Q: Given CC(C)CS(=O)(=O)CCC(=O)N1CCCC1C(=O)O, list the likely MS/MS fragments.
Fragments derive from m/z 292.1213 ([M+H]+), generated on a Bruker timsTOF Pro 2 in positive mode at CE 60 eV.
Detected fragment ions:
Product m/z:
116.071, 105.038, 102.985, 87.027, 85.011, 74.991, 70.066, 68.050
rel_int:
5, 4, 3, 18, 10, 3, 100, 3
